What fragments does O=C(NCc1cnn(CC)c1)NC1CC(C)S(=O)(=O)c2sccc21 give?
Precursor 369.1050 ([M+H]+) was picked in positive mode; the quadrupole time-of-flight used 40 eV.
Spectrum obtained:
81.0452 24
97.0766 60
109.0766 100
135.0271 10
136.0348 30
137.0424 13
152.0827 21
156.9787 5
